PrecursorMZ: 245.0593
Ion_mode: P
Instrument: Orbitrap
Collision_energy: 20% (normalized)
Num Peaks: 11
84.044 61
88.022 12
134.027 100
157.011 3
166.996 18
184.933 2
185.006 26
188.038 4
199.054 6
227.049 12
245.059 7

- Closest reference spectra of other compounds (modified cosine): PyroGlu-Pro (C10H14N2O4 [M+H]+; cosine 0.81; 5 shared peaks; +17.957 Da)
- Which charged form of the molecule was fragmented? [M+H]+
- Formulas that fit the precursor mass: C9H12N2O4S (+1.0 ppm), C17H8O2 (-1.7 ppm), C8H10FN4O2P (-2.1 ppm), C10H8N6S (-4.5 ppm); 15 CHNOPSFCl formulas within 5 ppm
- Determine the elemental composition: C9H12N2O4S
- Peak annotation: 227.049 C9H11N2O3S+, 199.054 C8H11N2O2S+, 188.038 C7H10NO3S+, 134.027 C4H8NO2S+, 88.022 C3H6NS+, 84.044 C4H6NO+
- Which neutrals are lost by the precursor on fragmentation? H2O (water) to 227.049; CH2O2 (formic acid (or H2O + CO)) to 199.054
- Can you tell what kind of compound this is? Amino acids, peptides, and analogues
- Translate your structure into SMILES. O=C1CCC(C(=O)N2CSCC2C(=O)O)N1
- Library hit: Pidotimod
